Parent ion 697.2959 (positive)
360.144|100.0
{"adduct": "[2M+Na]+", "formula": "C18H19N5O2", "fragments": "360.144 C18H19N5NaO2+", "rdbe": "12", "instrument": "Bruker timsTOF Pro 2", "collision_energy": "20 eV", "ccs": "268.3"}
